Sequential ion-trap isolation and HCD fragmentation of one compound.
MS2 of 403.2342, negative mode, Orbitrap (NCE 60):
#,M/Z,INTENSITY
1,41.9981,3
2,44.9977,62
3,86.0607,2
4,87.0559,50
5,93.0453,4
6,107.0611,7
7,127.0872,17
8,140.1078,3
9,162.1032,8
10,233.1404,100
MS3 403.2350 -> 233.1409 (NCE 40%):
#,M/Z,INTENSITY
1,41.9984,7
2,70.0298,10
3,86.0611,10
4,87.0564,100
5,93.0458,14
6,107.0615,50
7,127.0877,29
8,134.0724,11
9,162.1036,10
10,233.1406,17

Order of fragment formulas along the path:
C21H31N4O4- -(C9H14O3)-> C12H17N4O-
{"adduct": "[M+HCOO]-", "formula": "C20H30N4O2", "smiles": "CC(NC(=O)CC1CCCCC1)C(=O)NC1CCN(c2ccccn2)C1"}
